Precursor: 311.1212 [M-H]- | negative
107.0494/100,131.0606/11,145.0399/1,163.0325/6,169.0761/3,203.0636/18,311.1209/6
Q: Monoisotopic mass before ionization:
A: 312.1296
Q: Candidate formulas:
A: C8H18F2N8OS (-2.4 ppm), C18H20N2OS (-3.7 ppm), C10H22ClFN6S (-4.6 ppm); 22 CHNOPSFCl formulas within 5 ppm
Q: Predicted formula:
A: C18H20N2OS
Q: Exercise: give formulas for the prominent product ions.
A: 203.0636 C11H11N2S-; 163.0325 C8H7N2S-; 131.0606 C8H7N2-; 107.0494 C7H7O-
Q: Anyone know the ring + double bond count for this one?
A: 10
Q: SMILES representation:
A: Cc1cccc(OCCCSCc2nc3ccccc3[nH]2)c1
Q: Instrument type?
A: Orbitrap ID-X
Q: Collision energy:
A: 20% (normalized)
